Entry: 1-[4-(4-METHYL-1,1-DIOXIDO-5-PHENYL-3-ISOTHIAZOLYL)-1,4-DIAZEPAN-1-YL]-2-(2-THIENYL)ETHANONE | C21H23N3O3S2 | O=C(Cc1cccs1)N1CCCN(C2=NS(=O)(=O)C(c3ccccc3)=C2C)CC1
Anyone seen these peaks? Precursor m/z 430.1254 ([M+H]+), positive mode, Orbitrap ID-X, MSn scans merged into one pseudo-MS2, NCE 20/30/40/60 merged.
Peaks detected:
44.9794 11
53.0386 21
56.0494 12
58.0650 3
70.0650 4
84.0806 4
97.0105 53
99.0915 9
115.0541 5
117.0697 4
125.0054 34
142.0650 3
144.0806 6
171.0916 19
172.1120 4
199.1229 14
214.1339 5
263.0849 15
306.1271 100
430.1257 25
